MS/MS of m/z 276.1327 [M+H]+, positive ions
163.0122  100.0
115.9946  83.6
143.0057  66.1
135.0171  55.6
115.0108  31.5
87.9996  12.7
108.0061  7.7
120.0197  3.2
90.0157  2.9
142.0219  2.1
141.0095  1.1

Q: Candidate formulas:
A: C9H17F4N3O2 (-1.0 ppm), C10H21F3NO2P (-2.8 ppm), C12H16F3N3O (+3.2 ppm), C10H21N5S2 (+5.8 ppm), C6H19ClFN7O2 (-6.7 ppm); 17 CHNOPSFCl formulas within 10 ppm
Q: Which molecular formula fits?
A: C12H16F3N3O
Q: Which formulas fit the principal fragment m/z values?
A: 163.0122 C5H2F3N2O+; 143.0057 C5HF2N2O+; 135.0171 C4H2F3N2+; 120.0197 C5H2N3O+; 115.0108 C4HF2N2+
Q: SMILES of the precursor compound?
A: CC1(C)CCC(NC(=O)c2nc[nH]c2C(F)(F)F)C1
Q: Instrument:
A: Bruker timsTOF Pro 2
Q: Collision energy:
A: 60 eV
Q: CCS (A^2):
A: 157.9
